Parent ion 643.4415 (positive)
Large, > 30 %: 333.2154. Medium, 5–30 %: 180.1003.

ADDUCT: [2M+Na]+
FORMULA: C17H30N2O3
FRAGMENTS: 333.2154 C17H30N2NaO3+; 180.1003 C8H15NNaO2+
SMILES: CCOC(=O)C1CCN(C(=O)NC2CCCC(C)C2C)CC1
INSTRUMENT: Bruker timsTOF Pro 2
COLLISION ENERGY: 60 eV
CCS: 251.8
